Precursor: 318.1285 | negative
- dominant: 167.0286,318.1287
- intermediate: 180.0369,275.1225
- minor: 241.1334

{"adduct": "[M-H]-", "candidate_formulas": "C16H21N3O2S (+1.0 ppm), C15H23ClFNO3 (+2.3 ppm), C14H23FNO4P (+2.8 ppm), C13H19F2N3O4 (+4.4 ppm); 41 CHNOPSFCl formulas within 10 ppm", "formula": "C16H21N3O2S", "precursor_ion": "C16H20N3O2S-", "fragments": "275.1225 C15H19N2OS-, 180.0369 C8H8N2OS-, 167.0286 C7H7N2OS-", "groups": "lactam; thioether; pyrimidine", "smiles": "O=C1NC2CCCCC2CC1Sc1nc(O)cc(C2CC2)n1", "name": "3-[(4-cyclopropyl-6-hydroxypyrimidin-2-yl)sulfanyl]-decahydroquinolin-2-one", "instrument": "Bruker timsTOF Pro 2", "collision_energy": "20 eV", "ccs": "180.1"}
